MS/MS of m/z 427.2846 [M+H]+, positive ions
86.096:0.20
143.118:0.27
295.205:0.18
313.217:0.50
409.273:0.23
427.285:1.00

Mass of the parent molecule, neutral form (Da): 426.2770. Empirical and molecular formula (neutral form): C27H38O4. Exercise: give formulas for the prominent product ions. 409.273 C27H37O3+; 313.217 C21H29O2+; 295.205 C21H27O+. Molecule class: Lipids and lipid-like molecules > Prenol lipids. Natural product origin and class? Terpenoids > Steroids > Spirostane steroids. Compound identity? (25R)-Spirost-4-ene-3,12-dione. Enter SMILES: CC1CCC2(OC1)OC1CC3C4CCC5=CC(=O)CCC5(C)C4CC(=O)C3(C)C1C2C. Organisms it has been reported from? Tribulus terrestris. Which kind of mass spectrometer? Orbitrap ID-X. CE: NCE 20%.
